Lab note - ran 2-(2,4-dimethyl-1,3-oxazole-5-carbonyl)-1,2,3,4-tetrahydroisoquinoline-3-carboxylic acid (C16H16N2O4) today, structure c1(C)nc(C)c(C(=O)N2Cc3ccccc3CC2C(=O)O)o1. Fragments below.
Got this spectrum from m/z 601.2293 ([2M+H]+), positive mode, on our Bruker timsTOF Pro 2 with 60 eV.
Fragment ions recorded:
(84.044 20.5) = C4H6NO+
(96.046 32.0) = C5H6NO+
(124.040 34.7) = C6H6NO2+
(301.117 100.0) = C16H17N2O4+
